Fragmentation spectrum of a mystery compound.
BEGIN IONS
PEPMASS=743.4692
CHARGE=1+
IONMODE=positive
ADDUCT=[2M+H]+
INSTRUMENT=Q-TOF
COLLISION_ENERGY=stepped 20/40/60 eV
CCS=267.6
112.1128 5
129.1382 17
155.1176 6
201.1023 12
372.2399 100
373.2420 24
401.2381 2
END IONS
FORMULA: C20H29N5O2
SMILES: CCCN1CCC(NC(=O)NC(C)c2ccc(-n3c(C)c[nH]c3=O)cc2)C1
